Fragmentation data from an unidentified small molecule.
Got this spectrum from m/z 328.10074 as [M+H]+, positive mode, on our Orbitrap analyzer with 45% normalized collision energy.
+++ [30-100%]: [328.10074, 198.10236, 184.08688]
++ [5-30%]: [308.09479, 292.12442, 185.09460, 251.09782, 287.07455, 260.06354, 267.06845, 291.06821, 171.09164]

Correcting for [M+H]+, the parent compound comes out at 328.10074 - 1.0073 = 327.0935 Da.
Formula: C18H15ClFN3, -1.2 ppm, RDBE 12 (one of 32 candidates at 5 ppm).
Fragments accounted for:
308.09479 C18H15ClN3+, loss of hydrogen fluoride (FH)
292.12442 C18H15FN3+, loss of hydrogen chloride (ClH)
291.06821 C18H12ClN2+, loss of FH4N
198.10236 C12H12N3+, loss of C6H4ClF
185.09460 C11H11N3+, loss of C7H5ClF
184.08688 C11H10N3+, loss of C7H6ClF
171.09164 C11H11N2+, loss of C7H5ClFN
Substructures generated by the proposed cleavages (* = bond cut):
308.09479 *c1cccc(Cl)c1C1Nc2ccc(C)cc2-c2cc(C)nn21
292.12442 *c1cccc(F)c1C1Nc2ccc(C)cc2-c2cc(C)nn21
198.10236 *C1Nc2ccc(C)cc2-c2cc(C)nn21
185.09460 *Nc1ccc(C)cc1-c1cc(C)nn1*
Identified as 5-(2-chloro-6-fluorophenyl)-2,9-dimethyl-5,6-dihydropyrazolo[1,5-c]quinazoline (C18H15ClFN3); SMILES: Cc1ccc2c(c1)-c1cc(C)nn1C(c1c(F)cccc1Cl)N2
